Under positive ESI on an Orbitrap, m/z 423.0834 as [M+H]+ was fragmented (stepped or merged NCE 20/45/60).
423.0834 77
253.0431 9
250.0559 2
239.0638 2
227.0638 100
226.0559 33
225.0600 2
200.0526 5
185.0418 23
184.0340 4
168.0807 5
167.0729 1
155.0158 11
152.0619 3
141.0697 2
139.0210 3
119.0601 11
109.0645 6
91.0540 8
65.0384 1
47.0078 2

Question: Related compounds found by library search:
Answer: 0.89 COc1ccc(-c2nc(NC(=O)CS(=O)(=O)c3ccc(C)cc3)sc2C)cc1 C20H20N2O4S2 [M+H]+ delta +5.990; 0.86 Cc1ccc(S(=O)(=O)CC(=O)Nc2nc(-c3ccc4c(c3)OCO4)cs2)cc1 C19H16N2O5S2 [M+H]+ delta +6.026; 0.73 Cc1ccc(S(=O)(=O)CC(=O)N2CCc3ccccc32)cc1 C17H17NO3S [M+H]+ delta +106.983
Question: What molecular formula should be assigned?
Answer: C22H18N2O3S2
Question: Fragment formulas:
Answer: 253.0431 C14H9N2OS+, 227.0638 C13H11N2S+, 155.0158 C7H7O2S+, 139.0210 C7H7OS+, 91.0540 C7H7+
Question: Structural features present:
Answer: amide, sulfone, benzene ring, thiazole
Question: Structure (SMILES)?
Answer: Cc1ccc(S(=O)(=O)CC(=O)Nc2nc(-c3ccc4ccccc4c3)cs2)cc1
